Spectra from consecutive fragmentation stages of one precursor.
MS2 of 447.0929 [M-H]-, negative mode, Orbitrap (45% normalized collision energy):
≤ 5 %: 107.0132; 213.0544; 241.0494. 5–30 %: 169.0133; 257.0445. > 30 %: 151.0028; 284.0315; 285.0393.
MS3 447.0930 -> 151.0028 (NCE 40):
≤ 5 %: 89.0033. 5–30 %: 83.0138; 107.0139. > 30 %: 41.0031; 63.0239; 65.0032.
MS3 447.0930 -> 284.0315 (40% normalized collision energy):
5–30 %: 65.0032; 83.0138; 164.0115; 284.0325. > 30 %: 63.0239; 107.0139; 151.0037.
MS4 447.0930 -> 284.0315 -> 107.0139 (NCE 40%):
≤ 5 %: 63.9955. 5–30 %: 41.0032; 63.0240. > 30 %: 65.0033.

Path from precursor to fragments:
C21H19O11- -(C6H11O5)-> C15H8O6- -(C9H5O4)-> C6H3O2-
Q: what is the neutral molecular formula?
C21H20O11
Compound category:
Flavonoids / Flavonoid glycosides
Identify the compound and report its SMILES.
O=c1c(O)c(-c2ccc(O)cc2)oc2cc(OC3OC(CO)C(O)C(O)C3O)cc(O)c12
Reported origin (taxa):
Sedum sarmentosum, Maclura pomifera, Maclura cochinchinensis, Wisteria floribunda, among others
